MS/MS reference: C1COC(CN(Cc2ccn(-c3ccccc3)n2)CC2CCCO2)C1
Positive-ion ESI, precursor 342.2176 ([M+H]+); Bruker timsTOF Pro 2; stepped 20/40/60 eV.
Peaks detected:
strong (above 30% of base peak): 342.2183 [C20H28N3O2+]	157.0768 [C10H9N2+] | medium (5-30%): 130.0656	117.0576 [C8H7N+]	116.0498	77.0386 [C6H5+] | weak (below 5%): 184.1339 [C10H18NO2+]	156.0688 [C10H8N2+]	128.0518 [C9H6N+]	103.0544
CCS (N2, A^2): 184.3
